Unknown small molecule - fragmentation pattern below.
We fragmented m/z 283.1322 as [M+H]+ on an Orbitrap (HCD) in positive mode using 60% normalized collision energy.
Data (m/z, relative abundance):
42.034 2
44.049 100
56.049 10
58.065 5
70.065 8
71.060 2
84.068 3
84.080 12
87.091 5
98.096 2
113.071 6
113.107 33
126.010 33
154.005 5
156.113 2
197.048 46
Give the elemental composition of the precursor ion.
C13H20ClN4O+
What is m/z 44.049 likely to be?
C2H6N+
Formula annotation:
C13H19ClN4O
Key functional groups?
secondary amine; tertiary amine; urea; benzene ring; piperazine; aryl chloride
Which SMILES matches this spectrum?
O=C(NCCN1CCNCC1)Nc1ccc(Cl)cc1
